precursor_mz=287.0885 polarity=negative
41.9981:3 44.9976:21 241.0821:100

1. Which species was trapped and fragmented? [M+HCOO]-
2. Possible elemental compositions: C6H10F4N6 (0.0 ppm), C10H14N2O5 (+0.1 ppm), C8H16F2N2O2S (+1.0 ppm), C10H20ClFOS (-1.8 ppm), C7H15FN2O6 (-4.6 ppm); 9 CHNOPSFCl formulas within 5 ppm
3. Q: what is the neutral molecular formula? C10H14N2O5
4. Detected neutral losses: CH2O2 (formic acid from the adduct) to 241.0821
5. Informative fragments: 41.9981 = cyanate
6. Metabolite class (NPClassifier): Carbohydrates > Nucleosides
7. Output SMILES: c1(C)cn(C2CC(O)C(CO)O2)c(=O)[nH]c1=O
8. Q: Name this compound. Telbivudine
9. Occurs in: Streptomyces piomogenus, Homo sapiens, Fritillaria thunbergii, among others
10. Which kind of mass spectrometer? Orbitrap ID-X
11. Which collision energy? 15% (normalized)
